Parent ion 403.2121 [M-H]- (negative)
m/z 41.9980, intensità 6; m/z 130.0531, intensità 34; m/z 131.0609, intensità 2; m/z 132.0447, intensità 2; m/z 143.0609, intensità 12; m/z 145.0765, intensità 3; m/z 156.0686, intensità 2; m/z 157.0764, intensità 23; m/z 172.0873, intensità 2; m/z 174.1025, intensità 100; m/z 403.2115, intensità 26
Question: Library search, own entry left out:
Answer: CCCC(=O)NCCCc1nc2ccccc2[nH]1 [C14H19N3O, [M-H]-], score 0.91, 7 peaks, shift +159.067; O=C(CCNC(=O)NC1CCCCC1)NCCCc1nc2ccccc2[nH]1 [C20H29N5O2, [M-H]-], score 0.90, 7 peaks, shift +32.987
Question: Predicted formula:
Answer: C24H28N4O2
Question: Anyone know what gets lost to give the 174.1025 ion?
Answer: C14H15NO2
Question: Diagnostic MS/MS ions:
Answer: 41.9980 = cyanate
Question: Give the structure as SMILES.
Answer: N(CCCc1nc2ccccc2[nH]1)C(=O)C(CC(C)C)N1Cc2ccccc2C1=O
Question: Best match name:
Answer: N-[3-(1H-benzimidazol-2-yl)propyl]-4-methyl-2-(1-oxo-1,3-dihydro-2H-isoindol-2-yl)pentanamide
Question: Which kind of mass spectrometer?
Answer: Orbitrap ID-X, MSn scans merged into one pseudo-MS2
Question: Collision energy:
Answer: stepped or merged NCE 20/40/45/60
